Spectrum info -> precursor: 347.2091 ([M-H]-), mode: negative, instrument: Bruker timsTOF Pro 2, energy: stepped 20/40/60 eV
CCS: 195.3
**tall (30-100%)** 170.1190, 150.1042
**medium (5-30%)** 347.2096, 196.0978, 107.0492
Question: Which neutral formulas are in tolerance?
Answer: C18H28N4O3 (+0.7 ppm), C16H30F2N4S (+1.3 ppm), C11H25FN10O2 (+5.1 ppm); 21 CHNOPSFCl formulas within 10 ppm
Question: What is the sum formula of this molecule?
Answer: C18H28N4O3
Question: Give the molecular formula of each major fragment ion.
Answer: 196.0978 C10H14NO3-, 170.1190 C9H16NO2-, 150.1042 C8H12N3-, 107.0492 C7H7O-
Question: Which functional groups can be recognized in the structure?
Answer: carboxylic acid, urea, pyrimidine
Question: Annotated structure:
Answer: CC(NC(=O)Nc1cnc(CC(C)C)nc1)C1CC(C(=O)O)C1(C)C
